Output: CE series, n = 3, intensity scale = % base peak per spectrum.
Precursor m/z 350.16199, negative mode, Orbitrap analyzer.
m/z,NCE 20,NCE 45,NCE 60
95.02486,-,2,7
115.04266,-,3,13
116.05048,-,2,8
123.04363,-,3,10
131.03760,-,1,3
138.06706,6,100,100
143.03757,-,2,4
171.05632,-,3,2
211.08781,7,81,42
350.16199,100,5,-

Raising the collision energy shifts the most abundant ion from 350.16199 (C19H20N5O2-) to 138.06706 (C6H8N3O-).
Question: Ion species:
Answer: [M-H]-
Question: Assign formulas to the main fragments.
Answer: 211.08781 C13H11N2O-, 138.06706 C6H8N3O-, 115.04266 C8H5N-
Question: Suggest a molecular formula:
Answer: C19H21N5O2
Question: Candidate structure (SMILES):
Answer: CN(C)c1cncc(OC2CCN(C(=O)c3ccc4[nH]ccc4c3)C2)n1
